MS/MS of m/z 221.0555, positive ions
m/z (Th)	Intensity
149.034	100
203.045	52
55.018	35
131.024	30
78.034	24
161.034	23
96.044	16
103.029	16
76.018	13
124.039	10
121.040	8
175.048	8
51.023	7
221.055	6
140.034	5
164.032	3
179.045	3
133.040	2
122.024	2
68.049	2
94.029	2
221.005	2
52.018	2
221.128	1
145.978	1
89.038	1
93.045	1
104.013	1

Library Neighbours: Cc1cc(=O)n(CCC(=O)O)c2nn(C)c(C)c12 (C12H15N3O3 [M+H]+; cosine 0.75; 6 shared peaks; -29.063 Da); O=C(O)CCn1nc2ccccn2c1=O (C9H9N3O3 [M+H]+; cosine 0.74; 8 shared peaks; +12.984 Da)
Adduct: [M+H]+
Neutral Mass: 220.0484
Candidate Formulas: C8H10F2N2OS (+0.2 ppm), C10H8N2O4 (-0.8 ppm), C6H12F3O3P (+2.8 ppm), C5H9ClN6O2 (+3.1 ppm); 6 CHNOPSFCl formulas within 5 ppm
Formula: C10H8N2O4
Precursor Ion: C10H9N2O4+
Fragments: 203.045 C10H7N2O3+; 149.034 C7H5N2O2+; 131.024 C7H3N2O+; 78.034 C5H4N+; 55.018 C3H3O+
Rdbe: 8
Smiles: C1(=O)c2ncccc2C(=O)N1CCC(=O)O
Instrument: Orbitrap ID-X, MSn scans merged into one pseudo-MS2
Collision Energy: stepped or merged NCE 15/20/40/60
